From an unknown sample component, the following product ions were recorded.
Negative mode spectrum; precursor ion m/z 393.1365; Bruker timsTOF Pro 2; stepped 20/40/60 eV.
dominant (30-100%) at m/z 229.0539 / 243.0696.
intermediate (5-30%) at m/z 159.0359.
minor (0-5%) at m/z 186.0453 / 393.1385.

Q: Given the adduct [M-H]-, what is the neutral mass? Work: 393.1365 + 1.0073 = 394.1438 Da.
formula_candidates=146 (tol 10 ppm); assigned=C21H19FN4O3; error=-0.9 ppm; rdbe=14
My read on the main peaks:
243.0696 C12H8FN4O-, loss of C9H10O2
229.0539 C11H6FN4O-, loss of C10H12O2
Assigned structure O=c1c2cnn(-c3ccc(F)cc3)c2ncn1CC(O)COCc1ccccc1; molecular formula C21H19FN4O3.
